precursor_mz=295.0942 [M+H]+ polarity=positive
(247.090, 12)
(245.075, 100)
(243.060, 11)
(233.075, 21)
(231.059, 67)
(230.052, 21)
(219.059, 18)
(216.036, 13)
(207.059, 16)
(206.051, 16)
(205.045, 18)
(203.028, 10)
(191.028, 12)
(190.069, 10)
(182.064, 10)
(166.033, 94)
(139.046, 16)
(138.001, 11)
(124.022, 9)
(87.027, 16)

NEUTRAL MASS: 294.0861
CANDIDATE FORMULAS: C11H19FN2O2S2 (-0.9 ppm), C14H18N2OS2 (+3.0 ppm), C15H19O2PS (+8.8 ppm), C14H12F6 (+8.9 ppm); 50 CHNOPSFCl formulas within 10 ppm
FORMULA: C14H18N2OS2
SMILES: CC(C)(C)c1cc2c(=O)[nH]c(C3CCCS3)nc2s1
INSTRUMENT: Bruker timsTOF Pro 2
COLLISION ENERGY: 60 eV
CCS: 171.7
